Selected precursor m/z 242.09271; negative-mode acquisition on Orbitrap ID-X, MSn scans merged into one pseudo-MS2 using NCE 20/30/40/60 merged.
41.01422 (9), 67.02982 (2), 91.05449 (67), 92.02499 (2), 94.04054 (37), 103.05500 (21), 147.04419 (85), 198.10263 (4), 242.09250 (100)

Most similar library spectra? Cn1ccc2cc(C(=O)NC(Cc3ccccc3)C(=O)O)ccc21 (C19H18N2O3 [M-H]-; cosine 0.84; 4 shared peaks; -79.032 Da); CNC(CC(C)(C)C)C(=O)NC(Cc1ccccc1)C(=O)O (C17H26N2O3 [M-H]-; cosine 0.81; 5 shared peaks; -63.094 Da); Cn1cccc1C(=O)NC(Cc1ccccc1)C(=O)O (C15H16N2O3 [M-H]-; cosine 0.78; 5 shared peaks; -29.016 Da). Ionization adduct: [M-H]-. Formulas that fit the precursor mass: C8H14ClN7 (+0.3 ppm), C10H17ClF3N (-0.7 ppm), C13H13N3O2 (-3.3 ppm), C5H15ClFN7O (-4.4 ppm); 5 CHNOPSFCl formulas within 5 ppm. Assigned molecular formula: C13H13N3O2. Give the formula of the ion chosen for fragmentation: C13H12N3O2-. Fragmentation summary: 147.04419 C9H7O2-; 94.04054 C4H4N3-; 91.05449 C7H7-. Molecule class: Organic acids and derivatives > Carboxylic acids and derivatives > Amino acids, peptides, and analogues. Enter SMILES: O=C(O)C(Cc1ccccc1)Nc1ncccn1.
